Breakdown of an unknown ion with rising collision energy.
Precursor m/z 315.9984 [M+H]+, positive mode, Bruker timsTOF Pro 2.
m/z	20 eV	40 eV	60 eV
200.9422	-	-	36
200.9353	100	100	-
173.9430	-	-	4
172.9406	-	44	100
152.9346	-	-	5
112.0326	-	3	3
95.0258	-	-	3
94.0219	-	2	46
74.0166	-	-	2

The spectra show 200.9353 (C7H3BrFO+) as the strongest signal at low energy, with 172.9406 (C6H3BrF+) taking its place at high energy.
Formula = C12H11BrFNO3
Smiles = O=C(O)CN(C(=O)c1cc(F)ccc1Br)C1CC1
